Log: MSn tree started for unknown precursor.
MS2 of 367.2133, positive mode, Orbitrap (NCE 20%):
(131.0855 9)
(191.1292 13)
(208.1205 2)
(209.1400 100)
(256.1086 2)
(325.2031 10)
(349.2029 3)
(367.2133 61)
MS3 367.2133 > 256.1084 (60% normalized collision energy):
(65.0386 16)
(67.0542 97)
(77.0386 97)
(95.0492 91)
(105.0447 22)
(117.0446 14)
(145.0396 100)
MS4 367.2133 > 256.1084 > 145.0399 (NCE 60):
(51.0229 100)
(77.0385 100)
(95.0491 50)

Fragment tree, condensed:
C21H27N4O2+ -(C7H13N)-> C14H14N3O2+ -(C6H9NO)-> C8H5N2O+
Q: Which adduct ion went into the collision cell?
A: [M+H]+
Q: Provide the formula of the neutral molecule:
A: C21H26N4O2
Q: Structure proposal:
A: CC(=O)Nc1cn[nH]c1C1CCCN(C(=O)C2CCCc3ccccc32)C1
Q: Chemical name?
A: N-{3-[1-(1,2,3,4-tetrahydronaphthalene-1-carbonyl)piperidin-3-yl]-1H-pyrazol-4-yl}acetamide
